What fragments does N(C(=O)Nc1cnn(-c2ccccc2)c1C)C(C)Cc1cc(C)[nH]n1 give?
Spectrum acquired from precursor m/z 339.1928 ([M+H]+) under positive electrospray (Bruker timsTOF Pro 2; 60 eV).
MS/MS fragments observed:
{"ms2": {"157.076": 0.24, "156.069": 0.05, "145.076": 0.06, "132.068": 0.05, "130.065": 0.34, "128.050": 0.05, "123.092": 0.88, "120.081": 0.04, "118.065": 0.32, "117.058": 0.05, "104.050": 0.05, "95.060": 1.00, "83.060": 0.15, "82.052": 0.06, "81.045": 0.06, "77.038": 0.20}}
Collision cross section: 188.4
